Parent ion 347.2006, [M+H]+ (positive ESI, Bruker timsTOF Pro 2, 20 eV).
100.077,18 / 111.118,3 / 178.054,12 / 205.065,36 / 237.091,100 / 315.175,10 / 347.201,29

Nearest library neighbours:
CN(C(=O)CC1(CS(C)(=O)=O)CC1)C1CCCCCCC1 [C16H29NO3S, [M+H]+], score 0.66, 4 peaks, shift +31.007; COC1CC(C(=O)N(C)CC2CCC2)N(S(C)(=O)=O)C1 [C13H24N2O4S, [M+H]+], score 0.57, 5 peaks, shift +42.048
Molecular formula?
C16H30N2O4S
Any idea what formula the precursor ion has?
C16H31N2O4S+
Give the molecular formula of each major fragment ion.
315.175 C15H27N2O3S+, 178.054 C6H12NO3S+, 100.077 C5H10NO+
What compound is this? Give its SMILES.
COC1CC(C(=O)N(C)C(C)C2CCCCC2)N(S(C)(=O)=O)C1
